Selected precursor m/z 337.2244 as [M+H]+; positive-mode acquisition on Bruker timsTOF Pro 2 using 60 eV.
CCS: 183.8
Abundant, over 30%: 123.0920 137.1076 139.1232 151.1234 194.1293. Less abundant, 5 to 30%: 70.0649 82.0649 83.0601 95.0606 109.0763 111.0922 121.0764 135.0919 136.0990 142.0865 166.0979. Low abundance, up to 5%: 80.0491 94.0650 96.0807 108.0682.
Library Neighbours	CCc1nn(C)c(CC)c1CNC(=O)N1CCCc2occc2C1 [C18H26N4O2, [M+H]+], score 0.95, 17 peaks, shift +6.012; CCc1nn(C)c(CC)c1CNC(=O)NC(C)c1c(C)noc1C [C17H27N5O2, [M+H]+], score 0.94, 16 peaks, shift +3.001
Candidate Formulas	C14H29FN4O4 (-0.5 ppm), C17H28N4O3 (+2.9 ppm), C16H32O7 (+6.9 ppm); 18 CHNOPSFCl formulas within 10 ppm
Formula	C17H28N4O3
Fragments	151.1234 C9H15N2+, 139.1232 C8H15N2+, 123.0920 C7H11N2+
Smiles	CCc1nn(C)c(CC)c1CNC(=O)N1CCCC(C(=O)OC)C1
